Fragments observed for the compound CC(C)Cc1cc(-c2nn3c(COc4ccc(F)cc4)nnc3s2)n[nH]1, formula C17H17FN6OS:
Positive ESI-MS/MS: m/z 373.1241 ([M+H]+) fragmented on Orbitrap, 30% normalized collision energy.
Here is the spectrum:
262.0994 : 1000
261.0916 : 205 <C11H13N6S+>
83.9901 : 120
373.1235 : 102 <C17H18FN6OS+>
150.1025 : 75
